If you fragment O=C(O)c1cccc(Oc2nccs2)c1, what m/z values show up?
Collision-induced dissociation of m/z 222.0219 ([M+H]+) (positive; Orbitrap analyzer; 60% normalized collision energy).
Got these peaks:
high [above 30% of base peak]: [65.038 [C5H5+]]
mid [5-30%]: [56.013 75.023 [C6H3+] 89.038 [C7H5+] 102.001 [C3H4NOS+] 104.049 148.022 [C8H6NS+] 176.017 [C9H6NOS+]]
low [below 5%]: [95.049 [C6H7O+] 111.044 [C6H7O2+] 116.050 117.057 121.011 121.028 [C7H5O2+]]
